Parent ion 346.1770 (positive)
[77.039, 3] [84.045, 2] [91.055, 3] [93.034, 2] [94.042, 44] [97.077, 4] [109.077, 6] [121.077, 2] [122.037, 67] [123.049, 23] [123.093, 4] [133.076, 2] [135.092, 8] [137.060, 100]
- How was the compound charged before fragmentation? [M+H]+
- Formulas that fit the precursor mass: C11H20F5N7 (-0.9 ppm), C18H23N3O4 (+2.5 ppm), C14H29ClFNO5 (-6.1 ppm), C15H27N3O4S (-7.3 ppm); 48 CHNOPSFCl formulas within 10 ppm
- Which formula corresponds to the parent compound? C18H23N3O4
- What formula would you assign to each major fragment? 137.060 C8H9O2+, 135.092 C8H11N2+, 123.093 C7H11N2+, 109.077 C6H9N2+, 97.077 C5H9N2+
- Which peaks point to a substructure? 91.055 = benzyl/tropylium, 77.039 = phenyl
- In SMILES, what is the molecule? COc1cc(CNC(=O)C2CCOC2c2cnn(C)c2C)ccc1O
- Which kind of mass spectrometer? Bruker timsTOF Pro 2
- Energy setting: 60 eV
- CCS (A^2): 175.2
